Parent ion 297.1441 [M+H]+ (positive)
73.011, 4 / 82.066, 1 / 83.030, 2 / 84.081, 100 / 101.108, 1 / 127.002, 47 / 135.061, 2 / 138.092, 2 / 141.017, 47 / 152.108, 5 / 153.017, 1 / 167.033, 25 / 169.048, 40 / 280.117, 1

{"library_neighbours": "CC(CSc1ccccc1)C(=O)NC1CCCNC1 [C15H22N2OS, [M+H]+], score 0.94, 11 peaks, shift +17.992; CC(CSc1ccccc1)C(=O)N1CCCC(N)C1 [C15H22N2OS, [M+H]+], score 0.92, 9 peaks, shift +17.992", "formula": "C15H21FN2OS", "precursor_ion": "C15H22FN2OS+", "diagnostic_ions": "84.081 = tetrahydropyridinium (piperidine type)", "rdbe": "6", "smiles": "CC(CSc1ccc(F)cc1)C(=O)NC1CCCNC1", "instrument": "Bruker timsTOF Pro 2", "collision_energy": "40 eV"}
